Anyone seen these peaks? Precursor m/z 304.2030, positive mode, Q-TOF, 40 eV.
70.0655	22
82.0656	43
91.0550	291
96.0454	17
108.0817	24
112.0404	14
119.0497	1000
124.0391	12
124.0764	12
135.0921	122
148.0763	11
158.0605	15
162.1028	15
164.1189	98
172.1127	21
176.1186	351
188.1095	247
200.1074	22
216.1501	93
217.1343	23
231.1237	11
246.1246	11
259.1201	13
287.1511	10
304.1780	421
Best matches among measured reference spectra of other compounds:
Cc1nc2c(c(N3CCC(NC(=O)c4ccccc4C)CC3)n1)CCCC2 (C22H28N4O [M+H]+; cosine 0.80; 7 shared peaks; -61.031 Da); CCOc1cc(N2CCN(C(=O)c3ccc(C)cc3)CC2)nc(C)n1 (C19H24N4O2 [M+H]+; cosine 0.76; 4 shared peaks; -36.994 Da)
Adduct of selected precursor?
[M+H]+
Neutral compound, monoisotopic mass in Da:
303.1947
MolecularFormula:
C17H25N3O2
Functional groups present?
amide, primary amine, tertiary amine, benzene ring, morpholine, pyrrolidine
Top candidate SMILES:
NCC1CCN(C(=O)c2cccc(CN3CCOCC3)c2)C1
Compound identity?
1-(1-{3-[(morpholin-4-yl)methyl]benzoyl}pyrrolidin-3-yl)methanamine
